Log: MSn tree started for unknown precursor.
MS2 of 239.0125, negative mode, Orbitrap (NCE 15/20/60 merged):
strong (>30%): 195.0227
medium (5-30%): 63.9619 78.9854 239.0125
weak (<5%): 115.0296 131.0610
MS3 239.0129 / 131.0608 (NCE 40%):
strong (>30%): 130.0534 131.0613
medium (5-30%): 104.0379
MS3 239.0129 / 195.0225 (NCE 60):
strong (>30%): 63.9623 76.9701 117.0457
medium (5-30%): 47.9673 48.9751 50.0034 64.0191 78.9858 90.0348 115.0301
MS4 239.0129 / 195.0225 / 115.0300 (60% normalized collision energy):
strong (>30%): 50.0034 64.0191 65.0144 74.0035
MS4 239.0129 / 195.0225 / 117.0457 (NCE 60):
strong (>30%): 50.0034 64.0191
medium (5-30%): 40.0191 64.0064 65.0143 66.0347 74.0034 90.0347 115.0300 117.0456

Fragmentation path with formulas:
C9H7N2O4S-, minus CO2 gives C8H7N2O2S-, minus CH4O2S gives C7H3N2-
C9H7N2O4S-, minus CO2 gives C8H7N2O2S-, minus CH2O2S gives C7H5N2-
Ion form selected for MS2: [M-H]-
So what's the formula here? C9H8N2O4S
Resolved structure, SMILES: CS(=O)(=O)c1nc(C(=O)O)c2ccccn12
